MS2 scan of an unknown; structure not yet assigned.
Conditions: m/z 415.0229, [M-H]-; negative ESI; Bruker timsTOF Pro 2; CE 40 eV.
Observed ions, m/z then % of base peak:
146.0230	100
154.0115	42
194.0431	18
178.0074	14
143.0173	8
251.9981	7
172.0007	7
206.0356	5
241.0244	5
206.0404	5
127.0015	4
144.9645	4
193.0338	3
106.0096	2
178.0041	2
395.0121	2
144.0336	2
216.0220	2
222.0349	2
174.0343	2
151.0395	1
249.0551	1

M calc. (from [M-H]-): 415.0229 + 1.0073 = 416.0302 Da
Candidates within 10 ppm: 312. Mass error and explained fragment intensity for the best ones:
C13H12F4N2O7S +0.1 ppm, 99%
C19H13FN2O4S2 +0.2 ppm, 100%
C15H9F4N4O4P +1.0 ppm, 100%
C18H13Cl2F3N2O2 -1.1 ppm, 98%
Candidates C18H13Cl2F3N2O2 and C19H13FN2O4S2 explain the spectrum equally; C18H13Cl2F3N2O2 is correct (-1.1 ppm, RDBE 11).
Formulas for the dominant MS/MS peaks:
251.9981 C12H8Cl2NO-, loss of C6H4F3NO
172.0007 C7HF3NO-, loss of C11H11Cl2NO
154.0115 C7H2F2NO-, loss of C11H10Cl2FNO
146.0230 C6H3F3N-, loss of C12H9Cl2NO2
Which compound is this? 1-(2,5-dichlorobenzoyl)-N-(2,3,4-trifluorophenyl)pyrrolidine-2-carboxamide, C18H13Cl2F3N2O2, SMILES O=C(Nc1ccc(F)c(F)c1F)C1CCCN1C(=O)c1cc(Cl)ccc1Cl.
